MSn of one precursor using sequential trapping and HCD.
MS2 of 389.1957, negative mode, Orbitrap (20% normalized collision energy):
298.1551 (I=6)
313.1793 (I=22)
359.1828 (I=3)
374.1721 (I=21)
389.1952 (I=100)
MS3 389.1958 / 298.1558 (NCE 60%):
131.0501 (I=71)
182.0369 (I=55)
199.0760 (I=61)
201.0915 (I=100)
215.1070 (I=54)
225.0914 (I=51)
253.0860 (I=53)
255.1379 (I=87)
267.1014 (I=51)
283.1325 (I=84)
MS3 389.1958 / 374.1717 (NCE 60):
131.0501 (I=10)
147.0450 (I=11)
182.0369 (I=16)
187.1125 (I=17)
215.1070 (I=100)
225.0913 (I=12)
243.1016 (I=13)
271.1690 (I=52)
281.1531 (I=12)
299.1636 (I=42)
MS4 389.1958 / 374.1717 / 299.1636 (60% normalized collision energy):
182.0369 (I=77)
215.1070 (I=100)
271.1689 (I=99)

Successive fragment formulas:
C22H29O6-, minus C3H7O3 gives C19H22O3-
C22H29O6-, minus CH3 gives C21H26O6-, minus C2H3O3 gives C19H23O3-
adduct	[M-H]-
formula	C22H30O6
class	Terpene lactones
smiles	COc1c(C(C)C)c(O)c(O)c2c1C(OC)C1OC(=O)C23CCCC(C)(C)C13
name	11,12-Dihydroxy-7,14-dimethoxy-8,11,13-abietatrien-20,6-olide
